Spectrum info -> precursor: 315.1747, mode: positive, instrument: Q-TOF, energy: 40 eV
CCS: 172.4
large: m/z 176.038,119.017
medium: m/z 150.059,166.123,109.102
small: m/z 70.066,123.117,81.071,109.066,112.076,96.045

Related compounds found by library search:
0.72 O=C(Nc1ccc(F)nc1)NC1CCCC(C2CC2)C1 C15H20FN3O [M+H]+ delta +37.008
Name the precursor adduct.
[M+H]+
Uncharged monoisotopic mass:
314.1664
What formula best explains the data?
C15H26N2O3S
Deduced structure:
CN(C(=O)NCC(C)(C)C1=CCCC1)C1CCS(=O)(=O)C1
